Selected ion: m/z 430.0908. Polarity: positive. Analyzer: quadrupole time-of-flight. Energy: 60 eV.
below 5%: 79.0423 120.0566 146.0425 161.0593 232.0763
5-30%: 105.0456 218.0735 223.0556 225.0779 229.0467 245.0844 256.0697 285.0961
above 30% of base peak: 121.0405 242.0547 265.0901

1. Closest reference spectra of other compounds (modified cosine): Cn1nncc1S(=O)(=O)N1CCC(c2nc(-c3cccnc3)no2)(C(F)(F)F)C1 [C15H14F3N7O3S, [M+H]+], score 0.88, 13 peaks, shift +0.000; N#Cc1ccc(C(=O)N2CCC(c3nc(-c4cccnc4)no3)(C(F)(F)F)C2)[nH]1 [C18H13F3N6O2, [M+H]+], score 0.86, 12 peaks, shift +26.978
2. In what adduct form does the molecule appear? [M+H]+
3. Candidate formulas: C11H20ClN7O7S (+0.4 ppm), C14H17Cl2N9O3 (+0.9 ppm), C15H14F3N7O3S (+1.0 ppm), C15H24ClNO9S (-5.8 ppm), C17H21Cl2N5O2S (+9.8 ppm); 256 CHNOPSFCl formulas within 10 ppm
4. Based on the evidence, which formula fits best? C15H14F3N7O3S
5. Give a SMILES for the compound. Cn1nncc1S(=O)(=O)N1CCC(c2nc(-c3ccncc3)no2)(C(F)(F)F)C1
